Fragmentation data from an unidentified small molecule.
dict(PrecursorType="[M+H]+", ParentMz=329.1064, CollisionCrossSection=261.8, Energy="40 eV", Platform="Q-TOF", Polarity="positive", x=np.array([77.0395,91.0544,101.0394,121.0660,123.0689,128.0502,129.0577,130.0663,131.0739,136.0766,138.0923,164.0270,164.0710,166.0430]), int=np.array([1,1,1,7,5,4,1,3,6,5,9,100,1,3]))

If [M+H]+ is correct, the neutral compound is 329.1064 - 1.0073 = 328.0991 Da.
Accurate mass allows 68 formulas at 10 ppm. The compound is C18H17ClN2O2 (+3.9 ppm, 11 rings plus double bonds).
The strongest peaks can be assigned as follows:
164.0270 C9H7ClN+, loss of C9H11NO2
138.0923 C8H12NO+, loss of C10H6ClNO
136.0766 C8H10NO+, loss of C10H8ClNO
131.0739 C9H9N+, loss of C9H9ClNO2
121.0660 C8H9O+, loss of C10H9ClN2O
Cleavage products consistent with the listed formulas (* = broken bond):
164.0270 *Cc1c[nH]c2cc(Cl)ccc12
138.0923 *Nc1ccc(C)c(O)c1C
136.0766 *Nc1ccc(C)c(O)c1C
131.0739 *Cc1c[nH]c2cc(*)ccc12
Answer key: 2-(6-chloro-1H-indol-3-yl)-N-(3-hydroxy-2,4-dimethylphenyl)acetamide (C18H17ClN2O2); SMILES Cc1ccc(NC(=O)Cc2c[nH]c3cc(Cl)ccc23)c(C)c1O
